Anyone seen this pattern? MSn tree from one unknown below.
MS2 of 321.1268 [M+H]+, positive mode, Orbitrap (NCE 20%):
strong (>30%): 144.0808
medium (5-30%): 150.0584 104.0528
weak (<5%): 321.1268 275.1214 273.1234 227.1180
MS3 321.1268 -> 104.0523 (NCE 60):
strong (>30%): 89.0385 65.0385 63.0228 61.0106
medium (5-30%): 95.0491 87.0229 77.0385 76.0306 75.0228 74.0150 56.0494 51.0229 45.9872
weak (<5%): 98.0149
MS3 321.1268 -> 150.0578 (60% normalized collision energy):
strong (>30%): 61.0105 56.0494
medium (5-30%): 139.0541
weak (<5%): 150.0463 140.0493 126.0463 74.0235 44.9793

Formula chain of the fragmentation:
C16H21N2O3S+ -(C12H11NO3)-> C4H10NS+
C16H21N2O3S+ -(C11H9NO)-> C5H12NO2S+
1. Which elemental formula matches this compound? C16H20N2O3S
2. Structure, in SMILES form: CSCCC(NC(=O)Cc1c(C)[nH]c2ccccc12)C(=O)O
